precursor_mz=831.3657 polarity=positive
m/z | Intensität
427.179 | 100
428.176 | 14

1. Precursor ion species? [2M+Na]+
2. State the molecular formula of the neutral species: C20H28N4O3S
3. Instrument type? Bruker timsTOF Pro 2
4. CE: 40 eV
5. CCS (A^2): 286.7
